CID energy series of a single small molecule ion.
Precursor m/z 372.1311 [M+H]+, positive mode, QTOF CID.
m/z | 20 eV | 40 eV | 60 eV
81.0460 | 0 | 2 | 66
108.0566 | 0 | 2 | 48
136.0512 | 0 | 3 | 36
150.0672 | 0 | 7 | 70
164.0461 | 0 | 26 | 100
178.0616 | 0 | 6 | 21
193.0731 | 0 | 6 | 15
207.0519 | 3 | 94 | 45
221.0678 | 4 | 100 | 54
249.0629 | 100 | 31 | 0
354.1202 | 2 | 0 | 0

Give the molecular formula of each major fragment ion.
249.0629 C10H9N4O4+, 221.0678 C9H9N4O3+, 207.0519 C8H7N4O3+, 193.0731 C8H9N4O2+
From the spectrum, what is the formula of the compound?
C17H17N5O5
Top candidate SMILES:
COc1ccccc1NC(=O)CCc1nc2c(=O)[nH]c(=O)n(C)c2nc1O
